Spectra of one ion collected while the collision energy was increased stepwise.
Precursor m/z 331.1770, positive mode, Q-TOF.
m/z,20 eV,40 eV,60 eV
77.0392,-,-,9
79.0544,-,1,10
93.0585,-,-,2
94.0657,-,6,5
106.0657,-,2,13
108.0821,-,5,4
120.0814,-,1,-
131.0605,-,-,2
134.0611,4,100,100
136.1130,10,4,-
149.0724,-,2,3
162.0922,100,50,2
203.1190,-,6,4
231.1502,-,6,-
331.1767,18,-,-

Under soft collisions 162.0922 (C10H12NO+) leads; under hard collisions 134.0611 (C8H8NO+) leads.
1. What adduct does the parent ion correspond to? [M+H]+
2. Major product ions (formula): 162.0922 C10H12NO+; 136.1130 C9H14N+; 134.0611 C8H8NO+; 106.0657 C7H8N+
3. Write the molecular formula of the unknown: C17H22N4O3
4. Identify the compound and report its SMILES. Cn1ccc(C(=O)NC2COCC2Oc2cn[nH]c2)c1C1CCC1
